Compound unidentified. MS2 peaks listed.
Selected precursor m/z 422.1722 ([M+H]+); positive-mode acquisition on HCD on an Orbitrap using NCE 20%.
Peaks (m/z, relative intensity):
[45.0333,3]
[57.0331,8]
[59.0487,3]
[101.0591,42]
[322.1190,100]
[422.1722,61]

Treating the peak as [M+H]+ leaves a neutral of 422.1722 - 1.0073 = 421.1649 Da.
Formula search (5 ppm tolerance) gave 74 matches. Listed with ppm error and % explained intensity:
C17H29Cl2N5O3 +0.4 ppm, 100%
C16H23N9O3S +1.1 ppm, 100%
C21H28NO6P -1.2 ppm, 100%
C23H23N3O5 +2.7 ppm, 100%
Parsimony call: C23H23N3O5 (+2.7 ppm, RDBE 14) beats C17H29Cl2N5O3, which covers the fragments equally but needs more heteroatom kinds.
Assigned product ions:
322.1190 C18H16N3O3+, loss of C5H8O2
101.0591 C5H9O2+, loss of C18H15N3O3
57.0331 C3H5O+, loss of C20H19N3O4
45.0333 C2H5O+, loss of C21H19N3O4
Putative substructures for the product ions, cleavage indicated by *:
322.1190 *Oc1cc2n(c(=O)n1)CCc1cc(OCc3ccccn3)ccc1-2
101.0591 *CC1COCCO1
57.0331 *CCOC*
Thus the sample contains GPR84 antagonist 8 (C23H23N3O5), drawn as O1CCOC(COc2cc3n(c(=O)n2)CCc2cc(OCc4ccccn4)ccc2-3)C1.
